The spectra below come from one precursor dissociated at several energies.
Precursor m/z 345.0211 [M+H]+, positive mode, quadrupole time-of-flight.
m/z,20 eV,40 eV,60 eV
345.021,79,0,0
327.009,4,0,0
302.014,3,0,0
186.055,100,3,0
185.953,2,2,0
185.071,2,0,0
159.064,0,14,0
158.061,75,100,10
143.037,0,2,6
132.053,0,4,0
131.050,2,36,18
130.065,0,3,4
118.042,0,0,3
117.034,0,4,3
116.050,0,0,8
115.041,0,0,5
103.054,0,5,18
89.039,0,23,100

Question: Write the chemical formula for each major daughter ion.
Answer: 158.061 C10H8NO+
Question: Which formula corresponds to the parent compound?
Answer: C15H9ClN4O2S
Question: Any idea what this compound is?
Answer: 3-[3-(5-chloro-1,3-thiazol-4-yl)-1,2,4-oxadiazol-5-yl]-2-methyl-1,2-dihydroisoquinolin-1-one
Question: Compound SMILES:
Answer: Cn1c(-c2nc(-c3ncsc3Cl)no2)cc2ccccc2c1=O
